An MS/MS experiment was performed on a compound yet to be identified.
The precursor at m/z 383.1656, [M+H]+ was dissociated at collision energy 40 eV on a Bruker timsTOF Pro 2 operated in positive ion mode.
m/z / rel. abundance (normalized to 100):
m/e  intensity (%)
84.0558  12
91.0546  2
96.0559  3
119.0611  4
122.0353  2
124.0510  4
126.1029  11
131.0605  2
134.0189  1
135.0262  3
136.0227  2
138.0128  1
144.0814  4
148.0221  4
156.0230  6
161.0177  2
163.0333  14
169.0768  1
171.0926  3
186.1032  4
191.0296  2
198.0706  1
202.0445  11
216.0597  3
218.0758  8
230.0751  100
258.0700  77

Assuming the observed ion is [M+H]+, M is 383.1656 - 1.0073 = 382.1583 Da.
99 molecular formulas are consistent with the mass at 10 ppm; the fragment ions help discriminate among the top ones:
C16H23FN6O2S -1.0 ppm, 99%
C19H22N6OS +1.9 ppm, 100%
C17H27N4O2PS -2.4 ppm, 100%
C17H24FN4O3P +3.4 ppm, 97%
Parsimony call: C19H22N6OS (+1.9 ppm, RDBE 12) beats C17H27N4O2PS, which covers the fragments equally but needs more heteroatom kinds.
Fragment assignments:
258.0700 C13H12N3OS+, loss of C6H11N3
230.0751 C12H12N3S+, loss of C7H11N3O
218.0758 C11H12N3S+, loss of C8H11N3O
202.0445 C10H8N3S+, loss of C9H15N3O
156.0230 C5H6N3OS+, loss of C14H17N3
126.1029 C6H12N3+, loss of C13H11N3OS
84.0558 C3H6N3+, loss of C16H17N3OS
These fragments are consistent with 2-[(5-cyclopropyl-1-phenyl-1H-1,2,4-triazol-3-yl)sulfanyl]-N-[1-(propan-2-yl)-1H-pyrazol-5-yl]acetamide, C19H22N6OS (CC(C)n1nccc1NC(=O)CSc1nc(C2CC2)n(-c2ccccc2)n1).
